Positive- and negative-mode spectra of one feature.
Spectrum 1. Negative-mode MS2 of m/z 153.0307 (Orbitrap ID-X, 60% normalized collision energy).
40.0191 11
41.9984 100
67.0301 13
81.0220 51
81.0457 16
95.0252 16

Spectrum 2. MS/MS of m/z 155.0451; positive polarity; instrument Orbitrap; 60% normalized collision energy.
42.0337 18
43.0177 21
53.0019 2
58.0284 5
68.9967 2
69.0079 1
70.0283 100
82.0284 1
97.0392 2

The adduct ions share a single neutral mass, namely 154.0380 from 153.0307 as [M-H]-, 154.0378 from 155.0451 as [M+H]+.
FORMULA: C6H6N2O3
FRAGMENTS: from the [M+H]+ precursor, 43.0177 C2H3O+
SMILES: O=C(O)Cn1cnccc1=O
